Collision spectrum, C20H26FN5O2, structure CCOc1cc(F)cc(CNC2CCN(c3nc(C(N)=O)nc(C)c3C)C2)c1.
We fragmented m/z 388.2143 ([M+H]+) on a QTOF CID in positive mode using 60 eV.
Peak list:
mz,intensity
77.040,12
97.046,22
105.045,10
109.046,10
125.041,100
134.073,16
146.072,15
147.083,11
153.072,56
157.077,12
162.092,22
174.103,16
Ion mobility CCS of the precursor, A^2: 196.1
